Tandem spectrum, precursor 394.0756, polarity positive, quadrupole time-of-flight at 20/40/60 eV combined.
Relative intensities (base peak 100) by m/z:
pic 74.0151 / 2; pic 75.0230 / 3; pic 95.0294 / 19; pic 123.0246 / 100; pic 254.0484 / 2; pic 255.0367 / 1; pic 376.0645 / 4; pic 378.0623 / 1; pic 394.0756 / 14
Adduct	[M+H]+
Formula	C21H13ClFN3O2
Smiles	O=C(Nc1cc(Cl)ccc1-c1nc2ccccc2[nH]c1=O)c1ccc(F)cc1
Name	N-[5-chloro-2-(3-oxo-3,4-dihydroquinoxalin-2-yl)phenyl]-4-fluorobenzamide
